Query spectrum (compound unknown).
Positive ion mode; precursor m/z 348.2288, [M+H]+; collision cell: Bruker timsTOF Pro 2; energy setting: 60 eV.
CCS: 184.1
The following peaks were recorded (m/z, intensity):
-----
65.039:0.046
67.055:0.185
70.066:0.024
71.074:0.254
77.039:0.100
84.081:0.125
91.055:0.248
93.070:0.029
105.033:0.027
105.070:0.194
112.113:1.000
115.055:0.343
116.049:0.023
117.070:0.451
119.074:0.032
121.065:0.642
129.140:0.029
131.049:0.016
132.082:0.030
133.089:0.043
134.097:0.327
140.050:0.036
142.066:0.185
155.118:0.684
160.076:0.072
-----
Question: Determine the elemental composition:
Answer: C19H29N3O3
Question: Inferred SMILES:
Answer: COC(=O)C(C)(CNC(=O)NC1CCC(N(C)C)C1)c1ccccc1
